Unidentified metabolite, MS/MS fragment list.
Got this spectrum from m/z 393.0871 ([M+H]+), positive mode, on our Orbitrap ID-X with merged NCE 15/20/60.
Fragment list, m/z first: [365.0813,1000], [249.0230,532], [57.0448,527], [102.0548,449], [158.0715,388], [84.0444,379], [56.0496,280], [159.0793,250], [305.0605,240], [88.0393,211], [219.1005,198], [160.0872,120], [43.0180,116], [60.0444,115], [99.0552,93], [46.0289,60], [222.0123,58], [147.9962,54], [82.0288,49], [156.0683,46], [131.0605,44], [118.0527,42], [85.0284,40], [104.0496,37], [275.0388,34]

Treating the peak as [M+H]+ leaves a neutral of 393.0871 - 1.0073 = 392.0798 Da.
Mass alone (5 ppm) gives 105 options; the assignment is C16H14ClFN6O3, error -0.4 ppm, RDBE 12.
Fragment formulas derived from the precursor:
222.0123 C11H6ClFNO+, loss of C5H9N5O2
147.9962 C5H4ClFNO+, loss of C11H11N5O2
102.0548 C4H8NO2+, loss of C12H7ClFN5O
88.0393 C3H6NO2+, loss of C13H9ClFN5O
84.0444 C4H6NO+, loss of C12H9ClFN5O2
82.0288 C4H4NO+, loss of C12H11ClFN5O2
60.0444 C2H6NO+, loss of C14H9ClFN5O2
56.0496 C3H6N+, loss of C13H9ClFN5O3
43.0180 C2H3O+, loss of C14H12ClFN6O2
Answer: C16H14ClFN6O3, NC(CC(=O)O)Cn1nnc(-c2ccc(Oc3ncc(Cl)cc3F)cc2)n1
Note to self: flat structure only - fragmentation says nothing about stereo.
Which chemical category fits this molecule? Tetrazoles
